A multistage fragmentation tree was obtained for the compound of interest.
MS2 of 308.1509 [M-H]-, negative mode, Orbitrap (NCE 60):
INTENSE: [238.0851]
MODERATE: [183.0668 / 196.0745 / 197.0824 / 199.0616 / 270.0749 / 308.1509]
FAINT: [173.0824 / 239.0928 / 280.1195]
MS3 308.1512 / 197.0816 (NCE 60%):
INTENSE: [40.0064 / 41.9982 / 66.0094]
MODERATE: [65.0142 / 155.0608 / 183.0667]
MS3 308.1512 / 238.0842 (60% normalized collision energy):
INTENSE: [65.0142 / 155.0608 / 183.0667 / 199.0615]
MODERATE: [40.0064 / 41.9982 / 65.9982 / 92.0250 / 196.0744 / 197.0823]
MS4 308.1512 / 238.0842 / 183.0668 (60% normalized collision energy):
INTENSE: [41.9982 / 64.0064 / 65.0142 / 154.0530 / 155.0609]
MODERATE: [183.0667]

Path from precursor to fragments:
C17H18N5O-, minus C4H8N gives C13H10N4O-, minus C3H3O gives C10H7N4-
Determine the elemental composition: C17H19N5O
Proposed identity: 2-(3-METHYLPHENYL)-5-[(PYRROLIDIN-1-YL)METHYL]-4H,7H-[1,2,4]TRIAZOLO[1,5-A]PYRIMIDIN-7-ONE
Candidate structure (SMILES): Cc1cccc(-c2nc3nc(CN4CCCC4)cc(=O)n3[nH]2)c1
